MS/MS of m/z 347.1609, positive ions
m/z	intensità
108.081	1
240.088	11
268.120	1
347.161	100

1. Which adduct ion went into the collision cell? [M+H]+
2. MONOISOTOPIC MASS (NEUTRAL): 346.1542
3. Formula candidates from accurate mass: C9H24F2N8S2 (+0.8 ppm), C19H18N6O (-1.7 ppm), C14H26F3O4P (+4.5 ppm); 33 CHNOPSFCl formulas within 5 ppm
4. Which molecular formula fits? C19H18N6O
5. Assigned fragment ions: 240.088 C12H10N5O+
6. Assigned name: 5-methyl-N-(2-methylphenyl)-7-(pyridin-3-yl)-4,7-dihydro[1,2,4]triazolo[1,5-a]pyrimidine-6-carboxamide
7. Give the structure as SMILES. CC1=C(C(=O)Nc2ccccc2C)C(c2cccnc2)n2ncnc2N1
8. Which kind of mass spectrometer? Orbitrap ID-X
9. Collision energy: NCE 20
